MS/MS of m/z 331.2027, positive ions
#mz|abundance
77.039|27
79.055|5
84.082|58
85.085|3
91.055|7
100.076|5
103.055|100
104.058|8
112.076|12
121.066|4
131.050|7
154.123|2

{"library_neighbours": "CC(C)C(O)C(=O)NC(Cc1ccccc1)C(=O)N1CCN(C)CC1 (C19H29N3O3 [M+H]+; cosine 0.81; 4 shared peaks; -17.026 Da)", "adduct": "[M+H]+", "formula": "C19H26N2O3", "precursor_ion": "C19H27N2O3+", "diagnostic_ions": "91.055 = benzyl/tropylium; 84.082 = tetrahydropyridinium (piperidine type); 77.039 = phenyl", "groups": "amide; alcohol; benzene ring; piperidine", "smiles": "O=C(NCC1CC1)C1CCCN(C(=O)C(CO)c2ccccc2)C1", "instrument": "Bruker timsTOF Pro 2", "collision_energy": "60 eV", "ccs": "182.5"}
